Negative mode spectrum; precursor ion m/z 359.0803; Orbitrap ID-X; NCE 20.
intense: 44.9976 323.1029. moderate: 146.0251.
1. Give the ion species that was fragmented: [M+Cl]-
2. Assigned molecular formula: C18H16N2O4
3. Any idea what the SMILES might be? O=C1c2ccccc2C(O)N1CCN1C(=O)c2ccccc2C1O
